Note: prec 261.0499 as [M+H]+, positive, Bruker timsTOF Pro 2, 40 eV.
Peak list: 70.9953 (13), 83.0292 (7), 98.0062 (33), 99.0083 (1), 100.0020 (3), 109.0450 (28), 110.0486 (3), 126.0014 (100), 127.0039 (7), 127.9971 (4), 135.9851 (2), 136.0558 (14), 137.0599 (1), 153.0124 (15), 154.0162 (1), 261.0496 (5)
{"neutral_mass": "260.0420", "fragments": "153.0124 C6H5N2OS+; 109.0450 C7H6F+; 83.0292 C5H4F+", "formula": "C13H9FN2OS", "groups": "benzene ring; thiophene; pyrimidine; aryl fluoride", "name": "4-(5-fluoro-2-methylphenoxy)thieno[3,2-d]pyrimidine", "smiles": "Cc1ccc(F)cc1Oc1ncnc2ccsc12"}
